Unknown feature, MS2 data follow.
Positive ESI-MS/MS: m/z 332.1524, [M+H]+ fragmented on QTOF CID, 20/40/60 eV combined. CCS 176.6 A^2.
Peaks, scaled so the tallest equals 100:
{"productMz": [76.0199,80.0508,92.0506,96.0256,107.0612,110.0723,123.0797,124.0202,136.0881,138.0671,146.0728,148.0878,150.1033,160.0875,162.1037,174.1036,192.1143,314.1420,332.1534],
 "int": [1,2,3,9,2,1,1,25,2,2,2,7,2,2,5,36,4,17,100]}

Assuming [M+H]+, subtracting the adduct gives 332.1524 - 1.0073 = 331.1451 Da for the neutral.
Elemental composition C16H18FN5O2 (+2.0 ppm, RDBE 10), picked from 45 formulas within 10 ppm.
Fragment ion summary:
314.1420 C16H17FN5O+, loss of water (H2O)
124.0202 C6H3FNO+, loss of C10H16N4O
96.0256 C5H3FN+, loss of C11H16N4O2
Structural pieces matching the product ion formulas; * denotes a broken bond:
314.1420 *C(CCC(*)c1nc(C2CC2)n[nH]1)CNC(=O)c1ccncc1F
124.0202 *C(=O)c1ccncc1F
96.0256 *c1ccncc1F
Identification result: N-{[(2R,5S)-5-(3-cyclopropyl-1H-1,2,4-triazol-5-yl)oxolan-2-yl]methyl}-3-fluoropyridine-4-carboxamide (C16H18FN5O2) with SMILES C(NC(=O)c1ccncc1F)C1CCC(c2nc(C3CC3)n[nH]2)O1.
Why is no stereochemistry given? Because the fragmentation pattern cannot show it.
